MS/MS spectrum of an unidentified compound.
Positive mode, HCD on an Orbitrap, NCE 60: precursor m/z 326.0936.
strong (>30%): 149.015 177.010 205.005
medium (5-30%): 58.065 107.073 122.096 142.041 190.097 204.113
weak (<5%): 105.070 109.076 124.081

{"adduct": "[M+H]+", "neutral_mass": "325.0870", "precursor_ion": "C19H17ClNO2+", "fragments": "205.005 C11H6ClO2+, 177.010 C10H6ClO+, 149.015 C9H6Cl+", "formula": "C19H16ClNO2", "rdbe": "12", "groups": "amide; benzene ring; aryl chloride", "smiles": "Cc1cccc(C)c1NC(=O)C1=Cc2cc(Cl)ccc2OC=C1", "name": "7-chloro-N-(2,6-dimethylphenyl)-1-benzoxepine-4-carboxamide"}
